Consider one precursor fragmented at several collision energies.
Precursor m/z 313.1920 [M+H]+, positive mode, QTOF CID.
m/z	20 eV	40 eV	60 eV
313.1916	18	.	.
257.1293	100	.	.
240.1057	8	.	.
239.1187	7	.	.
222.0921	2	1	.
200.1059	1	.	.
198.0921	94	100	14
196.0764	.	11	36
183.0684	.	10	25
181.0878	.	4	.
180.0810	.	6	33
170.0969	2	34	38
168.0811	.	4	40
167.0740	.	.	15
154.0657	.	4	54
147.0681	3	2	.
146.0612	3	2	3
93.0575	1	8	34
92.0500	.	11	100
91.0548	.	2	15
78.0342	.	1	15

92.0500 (C6H6N+) becomes the base peak at high energy, while 257.1293 (C15H17N2O2+) holds that role at low energy.
Which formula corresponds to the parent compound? C19H24N2O2
What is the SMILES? CC1(C)CC(NCc2cccc(OCc3ccccn3)c2)CO1
